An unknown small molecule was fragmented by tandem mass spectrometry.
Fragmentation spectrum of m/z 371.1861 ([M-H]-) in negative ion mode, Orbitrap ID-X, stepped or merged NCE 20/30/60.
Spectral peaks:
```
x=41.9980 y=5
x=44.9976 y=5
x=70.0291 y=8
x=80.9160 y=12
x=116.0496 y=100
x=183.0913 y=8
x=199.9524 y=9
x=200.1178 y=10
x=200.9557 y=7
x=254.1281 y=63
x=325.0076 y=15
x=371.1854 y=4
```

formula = C23H24N4O
groups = amide, benzene ring, indole, piperidine, imidazole
smiles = O=C(CCn1ccc2ccccc21)N1CCCCC1c1nc2ccccc2[nH]1
name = 1-[2-(1H-benzimidazol-2-yl)piperidin-1-yl]-3-(1H-indol-1-yl)propan-1-one
